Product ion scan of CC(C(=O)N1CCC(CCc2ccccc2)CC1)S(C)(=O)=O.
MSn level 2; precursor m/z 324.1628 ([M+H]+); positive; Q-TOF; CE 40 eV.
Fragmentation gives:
190.160 38
188.144 18
174.128 18
141.115 77
140.108 17
126.092 100
112.076 16
85.089 16
Collision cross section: 179.9
